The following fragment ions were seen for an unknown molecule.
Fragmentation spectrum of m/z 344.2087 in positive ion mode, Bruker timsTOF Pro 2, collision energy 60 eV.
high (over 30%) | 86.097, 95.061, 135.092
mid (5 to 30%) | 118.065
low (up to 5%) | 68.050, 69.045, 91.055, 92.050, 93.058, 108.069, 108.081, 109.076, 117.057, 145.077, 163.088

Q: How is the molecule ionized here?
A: [M+H]+
Q: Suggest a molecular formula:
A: C18H25N5O2
Q: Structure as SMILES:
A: CC(C)N(C)CC(=O)Nc1cccc(NC(=O)C(C)n2cccn2)c1
